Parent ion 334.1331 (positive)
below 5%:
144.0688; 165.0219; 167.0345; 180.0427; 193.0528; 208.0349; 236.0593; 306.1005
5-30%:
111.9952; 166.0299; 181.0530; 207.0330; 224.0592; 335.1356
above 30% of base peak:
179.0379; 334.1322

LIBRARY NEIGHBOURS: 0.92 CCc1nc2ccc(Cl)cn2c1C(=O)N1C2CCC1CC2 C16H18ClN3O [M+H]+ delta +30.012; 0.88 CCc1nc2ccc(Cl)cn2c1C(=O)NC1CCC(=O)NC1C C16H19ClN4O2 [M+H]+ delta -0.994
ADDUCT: [M+H]+
CANDIDATE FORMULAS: C13H21FN3O4P (+1.4 ppm), C9H25Cl2N7S (-3.3 ppm), C8H22ClFN7O2P (+3.9 ppm), C17H20ClN3O2 (+4.3 ppm), C12H20ClF4N3O (+8.2 ppm); 54 CHNOPSFCl formulas within 10 ppm
FORMULA: C17H20ClN3O2
RDBE: 9
GROUPS: amide; pyridine; imidazole; aryl chloride
SMILES: CCc1nc2ccc(Cl)cn2c1C(=O)NC1CC12CCOCC2
INSTRUMENT: Bruker timsTOF Pro 2
COLLISION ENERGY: stepped 20/40/60 eV
